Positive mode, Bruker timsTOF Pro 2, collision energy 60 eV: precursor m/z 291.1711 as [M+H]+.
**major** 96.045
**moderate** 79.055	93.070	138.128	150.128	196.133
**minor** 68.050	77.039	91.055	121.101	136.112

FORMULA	C16H22N2O3
SMILES	C(OCc1ncc(C)o1)C(=O)N1CC2C3CCC(C3)C2C1
NAME	1-{4-azatricyclo[5.2.1.0,2,6]decan-4-yl}-2-[(5-methyl-1,3-oxazol-2-yl)methoxy]ethan-1-one
